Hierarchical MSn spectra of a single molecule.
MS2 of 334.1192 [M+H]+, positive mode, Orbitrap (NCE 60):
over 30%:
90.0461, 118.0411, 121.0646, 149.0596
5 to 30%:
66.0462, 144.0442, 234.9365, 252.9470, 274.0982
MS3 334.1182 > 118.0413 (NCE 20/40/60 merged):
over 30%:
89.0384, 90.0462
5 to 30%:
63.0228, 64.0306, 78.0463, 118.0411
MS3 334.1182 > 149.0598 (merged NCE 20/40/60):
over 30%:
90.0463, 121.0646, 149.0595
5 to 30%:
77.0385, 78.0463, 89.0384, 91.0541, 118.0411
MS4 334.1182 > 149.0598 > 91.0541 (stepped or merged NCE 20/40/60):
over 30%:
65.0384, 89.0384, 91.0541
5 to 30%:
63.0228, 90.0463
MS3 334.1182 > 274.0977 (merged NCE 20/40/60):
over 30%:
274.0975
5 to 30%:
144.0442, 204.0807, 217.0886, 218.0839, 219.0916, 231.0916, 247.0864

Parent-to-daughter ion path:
C19H16N3O3+ -(C11H10N3O2)-> C8H6O+
C19H16N3O3+ -(C10H7N3O)-> C9H9O2+ -(C2H2O2)-> C7H7+
C19H16N3O3+ -(C2H4O2)-> C17H12N3O+
FORMULA	C19H15N3O3
SMILES	COC(=O)c1ccc(Cn2c(-c3nnco3)cc3ccccc32)cc1
